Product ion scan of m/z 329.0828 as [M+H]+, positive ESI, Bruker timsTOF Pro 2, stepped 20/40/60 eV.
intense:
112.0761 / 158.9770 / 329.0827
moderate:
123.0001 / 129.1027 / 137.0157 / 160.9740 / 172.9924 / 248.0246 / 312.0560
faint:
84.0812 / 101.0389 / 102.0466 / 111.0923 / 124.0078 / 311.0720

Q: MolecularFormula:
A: C15H18Cl2N2O2
Q: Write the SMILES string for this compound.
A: CC1NC(=O)CCC1NC(=O)CCc1ccc(Cl)cc1Cl
